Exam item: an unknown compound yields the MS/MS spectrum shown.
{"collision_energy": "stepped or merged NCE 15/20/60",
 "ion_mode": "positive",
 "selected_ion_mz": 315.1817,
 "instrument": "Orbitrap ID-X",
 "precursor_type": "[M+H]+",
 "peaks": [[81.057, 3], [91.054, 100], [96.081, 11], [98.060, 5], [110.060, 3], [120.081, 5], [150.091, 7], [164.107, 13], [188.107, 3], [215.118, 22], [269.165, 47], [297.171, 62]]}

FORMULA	C17H22N4O2
SMILES	CC(C)(O)c1cn(CC2CC(=O)N(Cc3ccccc3)C2)nn1
